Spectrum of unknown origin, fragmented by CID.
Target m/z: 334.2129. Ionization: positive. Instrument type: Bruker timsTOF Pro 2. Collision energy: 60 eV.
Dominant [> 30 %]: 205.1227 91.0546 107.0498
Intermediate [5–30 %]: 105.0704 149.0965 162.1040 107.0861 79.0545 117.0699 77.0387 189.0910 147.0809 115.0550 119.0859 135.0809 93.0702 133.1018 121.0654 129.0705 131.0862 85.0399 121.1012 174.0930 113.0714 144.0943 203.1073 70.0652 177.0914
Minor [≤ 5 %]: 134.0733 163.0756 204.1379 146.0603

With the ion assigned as [M+H]+, the free molecule has mass 334.2129 - 1.0073 = 333.2056.
17 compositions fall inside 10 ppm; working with C18H27N3O3 (+1.1 ppm; RDBE 7).
Explaining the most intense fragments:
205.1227 C13H17O2+, loss of C5H11N3O
189.0910 C12H13O2+, loss of C6H15N3O
117.0699 C9H9+, loss of C9H19N3O3
107.0861 C8H11+, loss of C10H17N3O3
105.0704 C8H9+, loss of C10H19N3O3
91.0546 C7H7+, loss of C11H21N3O3; benzyl/tropylium
77.0387 C6H5+, loss of C12H23N3O3; phenyl
Substructure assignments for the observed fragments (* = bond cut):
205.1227 *C(=O)c1cc(C(C)C)cc(C(C)C)c1O
Confirmed: CC(C)c1cc(C(=O)NC2CCN(C(N)=O)C2)c(O)c(C(C)C)c1 (C18H27N3O3).
